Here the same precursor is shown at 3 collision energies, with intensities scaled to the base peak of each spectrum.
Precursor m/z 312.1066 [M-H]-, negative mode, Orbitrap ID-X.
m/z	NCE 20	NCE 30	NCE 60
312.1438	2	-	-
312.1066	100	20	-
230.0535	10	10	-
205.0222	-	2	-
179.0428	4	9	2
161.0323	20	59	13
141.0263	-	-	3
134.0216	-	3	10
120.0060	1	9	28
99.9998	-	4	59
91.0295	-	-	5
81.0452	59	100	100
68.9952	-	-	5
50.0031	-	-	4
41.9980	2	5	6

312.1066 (C13H13F3N5O-) dominates at low energy and 81.0452 (C4H5N2-) at high energy.
- Main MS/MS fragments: 161.0323 C6H4F3N2-, 81.0452 C4H5N2-
- Give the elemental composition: C13H14F3N5O
- Suggested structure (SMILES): Cc1nc(C(=O)NCCn2ccnc2C)cc(C(F)(F)F)n1
